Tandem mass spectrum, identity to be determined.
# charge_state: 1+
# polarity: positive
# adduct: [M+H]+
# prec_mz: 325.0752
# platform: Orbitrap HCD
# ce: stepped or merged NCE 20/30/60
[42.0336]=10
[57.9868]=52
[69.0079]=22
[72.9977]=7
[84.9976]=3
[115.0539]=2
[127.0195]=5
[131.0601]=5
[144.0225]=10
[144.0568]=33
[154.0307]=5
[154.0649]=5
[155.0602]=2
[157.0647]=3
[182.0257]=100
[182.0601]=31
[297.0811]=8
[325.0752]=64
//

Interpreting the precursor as [M+H]+ gives M = 325.0752 - 1.0073, i.e. 324.0679 Da.
Neutral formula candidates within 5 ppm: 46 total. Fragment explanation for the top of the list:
C16H12N4O2S -0.5 ppm, 97%
C8H14ClFN8OS -1.4 ppm, 100%
C13H13FN4O3S -4.1 ppm, 100%
Coverage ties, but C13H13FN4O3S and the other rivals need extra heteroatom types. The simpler C16H12N4O2S is right (-0.5 ppm; RDBE 13).
Given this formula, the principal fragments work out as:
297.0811 C15H13N4OS+, loss of carbon monoxide (CO)
182.0257 C6H6N4OS+, loss of C10H7O
157.0647 C11H9O+, loss of C5H4N4OS
154.0307 C5H6N4S+, loss of C11H7O2
144.0568 C10H8O+, loss of C6H5N4OS
Cleavage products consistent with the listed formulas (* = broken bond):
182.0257 *Cc1nn2c(=O)c(C)nnc2s1
157.0647 *COc1ccc2ccccc2c1
144.0568 *Oc1ccc2ccccc2c1
Name: 3-methyl-7-[(2-naphthyloxy)methyl]-4H-[1,3,4]thiadiazolo[2,3-c][1,2,4]triazin-4-one; Formula: C16H12N4O2S; SMILES: Cc1nnc2sc(COc3ccc4ccccc4c3)nn2c1=O
